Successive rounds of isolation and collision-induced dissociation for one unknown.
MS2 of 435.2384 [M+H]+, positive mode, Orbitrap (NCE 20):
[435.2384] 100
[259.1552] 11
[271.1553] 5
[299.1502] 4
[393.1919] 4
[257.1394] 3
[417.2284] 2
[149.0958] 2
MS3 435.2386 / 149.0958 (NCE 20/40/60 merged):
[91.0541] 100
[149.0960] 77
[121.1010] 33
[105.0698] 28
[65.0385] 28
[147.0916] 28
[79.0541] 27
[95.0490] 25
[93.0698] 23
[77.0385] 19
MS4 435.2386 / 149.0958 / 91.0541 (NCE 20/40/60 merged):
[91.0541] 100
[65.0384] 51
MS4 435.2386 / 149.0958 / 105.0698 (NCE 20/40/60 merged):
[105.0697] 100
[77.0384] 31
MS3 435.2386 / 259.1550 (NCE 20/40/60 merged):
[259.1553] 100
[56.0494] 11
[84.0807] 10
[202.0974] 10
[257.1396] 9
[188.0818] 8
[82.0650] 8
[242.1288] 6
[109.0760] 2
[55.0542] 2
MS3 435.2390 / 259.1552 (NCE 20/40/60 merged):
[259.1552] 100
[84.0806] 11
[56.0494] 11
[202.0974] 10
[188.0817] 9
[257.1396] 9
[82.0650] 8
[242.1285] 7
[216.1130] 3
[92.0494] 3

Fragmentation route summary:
C25H31N4O3+, minus C15H18N4O2 gives C10H13O+, minus C3H6O gives C7H7+
C25H31N4O3+, minus C15H18N4O2 gives C10H13O+, minus C2H4O gives C8H9+
C25H31N4O3+, minus C11H12O2 gives C14H19N4O+
C25H31N4O3+, minus C11H12O2 gives C14H19N4O+
Which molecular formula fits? C25H30N4O3
Which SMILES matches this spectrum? CC(C)c1ccc(OCC(=O)N2CCC(c3nn(C)c(=O)n3-c3ccccc3)CC2)cc1
